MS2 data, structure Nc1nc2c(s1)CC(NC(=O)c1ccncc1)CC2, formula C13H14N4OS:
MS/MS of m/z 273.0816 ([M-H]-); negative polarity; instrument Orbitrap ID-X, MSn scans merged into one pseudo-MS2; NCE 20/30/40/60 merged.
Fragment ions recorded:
strong (>30%): 41.9983 [CNO-] 121.0406 [C6H5N2O-] 273.0817 [C13H13N4OS-]
medium (5-30%): 78.0349 [C5H4N-] 120.0453 [C7H6NO-] 147.0564 [C8H7N2O-] 151.0335 [C7H7N2S-] 194.0393 [C8H8N3OS-]
